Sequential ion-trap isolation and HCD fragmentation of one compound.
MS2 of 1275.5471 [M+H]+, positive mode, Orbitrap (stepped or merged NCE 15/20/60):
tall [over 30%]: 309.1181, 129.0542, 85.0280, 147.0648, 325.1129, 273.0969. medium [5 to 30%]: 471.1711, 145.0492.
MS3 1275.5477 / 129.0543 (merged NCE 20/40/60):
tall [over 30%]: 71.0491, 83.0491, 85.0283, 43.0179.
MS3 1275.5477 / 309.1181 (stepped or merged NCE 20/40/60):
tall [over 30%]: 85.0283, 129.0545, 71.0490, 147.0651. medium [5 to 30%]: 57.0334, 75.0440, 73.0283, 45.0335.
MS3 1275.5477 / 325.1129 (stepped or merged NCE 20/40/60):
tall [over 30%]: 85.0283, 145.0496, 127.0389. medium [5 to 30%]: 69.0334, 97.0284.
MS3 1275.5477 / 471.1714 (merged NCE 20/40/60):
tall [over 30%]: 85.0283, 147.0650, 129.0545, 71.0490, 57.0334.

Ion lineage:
C56H91O32+, minus C50H82O29 gives C6H9O3+
C56H91O32+, minus C38H60O18 gives C18H31O14+
Neutral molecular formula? C56H90O32. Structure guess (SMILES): C1CC23CC(=C)C(OC4OC(CO)C(O)C(OC5OC(CO)C(O)C(O)C5O)C4OC4OC(CO)C(O)C(O)C4O)(CCC2C2(C)CCCC(C)(C(=O)OC4OC(CO)C(O)C(OC5OC(CO)C(O)C(O)C5O)C4OC4OC(C)C(O)C(O)C4O)C12)C3. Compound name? Rebaudioside n.
